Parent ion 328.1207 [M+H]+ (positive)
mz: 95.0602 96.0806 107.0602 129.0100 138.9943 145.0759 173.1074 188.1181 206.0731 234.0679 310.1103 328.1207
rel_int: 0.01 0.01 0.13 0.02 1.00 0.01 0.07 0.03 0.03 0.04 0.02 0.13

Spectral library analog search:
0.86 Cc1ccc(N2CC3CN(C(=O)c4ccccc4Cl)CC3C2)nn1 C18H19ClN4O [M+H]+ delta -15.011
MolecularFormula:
C18H18ClN3O
Assign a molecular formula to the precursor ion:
C18H19ClN3O+
Which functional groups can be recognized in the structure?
amide; benzene ring; pyridine; pyrrolidine; aryl chloride
Which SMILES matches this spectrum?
C12CCN(C(=O)c3cccc(Cl)c3)C1CN(c1ccccn1)C2
Instrument:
Orbitrap ID-X
Collision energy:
45% (normalized)
